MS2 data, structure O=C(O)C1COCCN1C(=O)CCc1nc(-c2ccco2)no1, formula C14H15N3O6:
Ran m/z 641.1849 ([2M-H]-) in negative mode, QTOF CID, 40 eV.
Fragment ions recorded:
96.045 18 C5H6NO-
130.050 11 C5H8NO3-
146.061 4
183.078 7
189.032 3 C9H5N2O3-
189.067 12
207.041 62 C9H7N2O4-
276.099 54 C13H14N3O4-
320.089 100 C14H14N3O6-
CCS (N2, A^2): 239.0
